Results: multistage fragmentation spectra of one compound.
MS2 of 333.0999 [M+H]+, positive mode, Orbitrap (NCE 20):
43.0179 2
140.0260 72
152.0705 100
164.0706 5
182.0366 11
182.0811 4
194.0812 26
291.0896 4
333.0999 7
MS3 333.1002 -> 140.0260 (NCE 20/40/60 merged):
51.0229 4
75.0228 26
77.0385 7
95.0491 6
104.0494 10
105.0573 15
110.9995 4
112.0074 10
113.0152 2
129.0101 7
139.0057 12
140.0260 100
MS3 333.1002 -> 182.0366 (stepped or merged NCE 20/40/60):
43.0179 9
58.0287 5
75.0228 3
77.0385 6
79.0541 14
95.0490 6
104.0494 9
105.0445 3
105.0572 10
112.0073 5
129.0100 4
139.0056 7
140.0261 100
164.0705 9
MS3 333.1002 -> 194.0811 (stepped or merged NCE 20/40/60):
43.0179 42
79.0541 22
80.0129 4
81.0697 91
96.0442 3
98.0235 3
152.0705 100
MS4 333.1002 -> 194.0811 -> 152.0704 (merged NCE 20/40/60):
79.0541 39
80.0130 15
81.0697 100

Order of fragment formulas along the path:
C17H18ClN2O3+ -(C10H11NO3)-> C7H7ClN+
C17H18ClN2O3+ -(C8H9NO2)-> C9H9ClNO+
{"formula": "C17H17ClN2O3", "smiles": "C1(=O)C2CC=CCC2C(=O)N1CN(C(C)=O)c1cccc(Cl)c1"}
